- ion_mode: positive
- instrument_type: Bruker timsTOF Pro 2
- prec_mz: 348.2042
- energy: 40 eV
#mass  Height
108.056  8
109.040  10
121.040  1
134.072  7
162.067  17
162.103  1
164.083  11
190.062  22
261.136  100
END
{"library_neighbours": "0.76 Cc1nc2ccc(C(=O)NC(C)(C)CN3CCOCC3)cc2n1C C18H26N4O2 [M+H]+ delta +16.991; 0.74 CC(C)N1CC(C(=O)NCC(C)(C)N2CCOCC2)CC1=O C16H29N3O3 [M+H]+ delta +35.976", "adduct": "[M+H]+", "formula": "C17H25N5O3", "fragments": "261.136 C13H17N4O2+; 190.062 C9H8N3O2+; 162.067 C8H8N3O+", "groups": "amide; pyrazole", "smiles": "CCN(C)C(=O)C(NC(=O)c1oc(-c2cnn(C)c2)nc1C)C(C)C"}
